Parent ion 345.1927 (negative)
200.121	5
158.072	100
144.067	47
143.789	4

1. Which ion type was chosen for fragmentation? [M-H]-
2. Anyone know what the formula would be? C18H26N4O3
3. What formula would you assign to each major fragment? 200.121 C12H14N3-; 158.072 C9H8N3-; 144.067 C6H10NO3-
4. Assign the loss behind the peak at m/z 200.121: C6H11NO3
5. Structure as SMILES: C(COC)C(CO)NC(=O)Nc1cc(-c2ccccc2)nn1C(C)C
6. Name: 3-(1-hydroxy-4-methoxybutan-2-yl)-1-[3-phenyl-1-(propan-2-yl)-1H-pyrazol-5-yl]urea
7. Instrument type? Bruker timsTOF Pro 2
8. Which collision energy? 20/40/60 eV combined
9. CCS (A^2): 204.2
